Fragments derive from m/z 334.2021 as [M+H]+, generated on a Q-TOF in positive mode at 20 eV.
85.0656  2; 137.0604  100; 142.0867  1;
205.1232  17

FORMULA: C19H27NO4
GROUPS: amide; methoxy; benzene ring
SMILES: COc1cc(CNC(=O)C2CCCCO2)ccc1OC1CCCC1
